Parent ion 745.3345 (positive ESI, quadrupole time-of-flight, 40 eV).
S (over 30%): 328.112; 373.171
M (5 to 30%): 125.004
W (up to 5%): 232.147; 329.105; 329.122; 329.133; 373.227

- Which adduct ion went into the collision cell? [2M+H]+
- Give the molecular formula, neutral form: C19H24N4O2S
- Structural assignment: CCNC(=O)c1ccc(N2CCC(NC(=O)c3ccc(C)s3)CC2)nc1
